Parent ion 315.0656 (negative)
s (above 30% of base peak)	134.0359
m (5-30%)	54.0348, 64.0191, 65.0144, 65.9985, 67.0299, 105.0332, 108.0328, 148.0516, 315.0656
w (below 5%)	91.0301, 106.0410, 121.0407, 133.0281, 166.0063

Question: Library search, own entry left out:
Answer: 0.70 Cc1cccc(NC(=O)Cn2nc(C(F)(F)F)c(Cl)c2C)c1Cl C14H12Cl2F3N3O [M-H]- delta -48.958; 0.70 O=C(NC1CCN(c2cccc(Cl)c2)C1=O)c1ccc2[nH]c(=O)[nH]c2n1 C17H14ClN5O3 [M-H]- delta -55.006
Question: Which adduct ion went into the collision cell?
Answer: [M-H]-
Question: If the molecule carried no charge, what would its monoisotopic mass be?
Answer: 316.0727
Question: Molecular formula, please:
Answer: C15H13ClN4O2
Question: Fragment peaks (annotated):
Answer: 166.0063 C8H5ClNO-, 148.0516 C7H6N3O-, 134.0359 C6H4N3O-, 105.0332 C5H3N3-, 54.0348 C3H4N-
Question: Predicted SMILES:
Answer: O=C(Cn1ccn2nccc2c1=O)NCc1ccc(Cl)cc1
Question: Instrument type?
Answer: Orbitrap ID-X, MSn scans merged into one pseudo-MS2
Question: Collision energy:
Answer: merged NCE 20/30/40/60
